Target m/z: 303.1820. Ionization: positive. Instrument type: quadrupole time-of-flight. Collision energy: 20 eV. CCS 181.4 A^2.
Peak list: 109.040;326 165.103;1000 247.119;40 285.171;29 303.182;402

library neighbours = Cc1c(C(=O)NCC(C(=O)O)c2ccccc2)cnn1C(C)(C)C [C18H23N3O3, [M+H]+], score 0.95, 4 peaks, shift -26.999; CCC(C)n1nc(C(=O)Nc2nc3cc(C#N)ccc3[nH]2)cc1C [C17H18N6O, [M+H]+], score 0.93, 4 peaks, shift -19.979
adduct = [M+H]+
neutral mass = 302.1743
candidate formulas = C16H22N4O2 (+1.5 ppm), C16H30OS2 (+3.0 ppm), C13H26ClF3N2 (+3.5 ppm), C14H27N2O3P (-4.0 ppm); 16 CHNOPSFCl formulas within 10 ppm
formula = C16H22N4O2
precursor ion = C16H23N4O2+
neutral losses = C4H8 (butene) to 247.119
smiles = Cc1nn(C(C)(C)C)cc1C(=O)NCc1cccc(CO)n1
